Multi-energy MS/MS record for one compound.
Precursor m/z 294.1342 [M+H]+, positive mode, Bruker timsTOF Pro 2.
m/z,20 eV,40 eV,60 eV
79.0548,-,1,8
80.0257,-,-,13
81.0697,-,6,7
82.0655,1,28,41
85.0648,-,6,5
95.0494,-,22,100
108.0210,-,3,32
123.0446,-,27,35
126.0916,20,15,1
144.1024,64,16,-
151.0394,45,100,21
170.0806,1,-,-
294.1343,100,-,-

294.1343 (C15H20NO5+) rules the low-energy spectrum, and 95.0494 (C6H7O+) rules the high-energy one.
FRAGMENTS: 151.0394 C8H7O3+, 144.1024 C7H14NO2+, 126.0916 C7H12NO+, 123.0446 C7H7O2+, 108.0210 C6H4O2+, 95.0494 C6H7O+, 82.0655 C5H8N+, 80.0257 C5H4O+
FORMULA: C15H19NO5
SMILES: C1CN(C(=O)c2cc(OC)ccc2O)CCC1CC(=O)O
